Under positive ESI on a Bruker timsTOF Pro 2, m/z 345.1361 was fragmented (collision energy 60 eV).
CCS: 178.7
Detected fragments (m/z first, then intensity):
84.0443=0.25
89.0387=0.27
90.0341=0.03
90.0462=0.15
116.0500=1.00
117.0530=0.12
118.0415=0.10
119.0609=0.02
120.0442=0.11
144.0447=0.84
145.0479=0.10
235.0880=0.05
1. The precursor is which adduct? [M+H]+
2. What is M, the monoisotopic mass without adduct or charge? 344.1273
3. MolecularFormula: C20H16N4O2
4. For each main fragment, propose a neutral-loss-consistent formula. 144.0447 C9H6NO+; 116.0500 C8H6N+; 89.0387 C7H5+
5. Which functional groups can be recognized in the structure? amide; nitrile; benzene ring; pyrimidine
6. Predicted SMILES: Cc1cc(=O)[nH]c(-c2ccc(NC(=O)c3cccc(CC#N)c3)cc2)n1
7. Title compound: 3-(cyanomethyl)-N-[4-(4-methyl-6-oxo-1,6-dihydropyrimidin-2-yl)phenyl]benzamide
